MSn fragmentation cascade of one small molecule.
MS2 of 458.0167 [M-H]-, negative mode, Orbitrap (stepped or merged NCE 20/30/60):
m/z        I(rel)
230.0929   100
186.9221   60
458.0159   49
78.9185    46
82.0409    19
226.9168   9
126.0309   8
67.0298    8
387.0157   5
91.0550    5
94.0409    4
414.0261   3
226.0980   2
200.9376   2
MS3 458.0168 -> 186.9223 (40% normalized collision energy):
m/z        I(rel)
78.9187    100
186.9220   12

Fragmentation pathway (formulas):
C20H17BrN3O3S- -(C14H13N3O3)-> C6H4BrS-
FORMULA: C20H18BrN3O3S
SMILES: O=C(CSc1ccc(Br)cc1)Nc1cn(CCc2ccccc2)nc1C(=O)O
